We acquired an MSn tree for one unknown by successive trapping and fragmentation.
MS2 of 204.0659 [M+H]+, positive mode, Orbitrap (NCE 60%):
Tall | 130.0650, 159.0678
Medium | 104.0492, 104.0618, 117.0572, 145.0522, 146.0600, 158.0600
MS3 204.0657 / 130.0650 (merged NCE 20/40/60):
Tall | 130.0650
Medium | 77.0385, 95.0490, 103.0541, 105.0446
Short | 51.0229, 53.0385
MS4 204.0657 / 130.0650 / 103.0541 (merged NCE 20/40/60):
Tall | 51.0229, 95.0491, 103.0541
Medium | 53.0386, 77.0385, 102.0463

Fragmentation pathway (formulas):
C11H10NO3+, minus C2H2O3 gives C9H8N+, minus CHN gives C8H7+
FORMULA	C11H9NO3
SMILES	O=C(O)Cn1ccc(=O)c2ccccc21
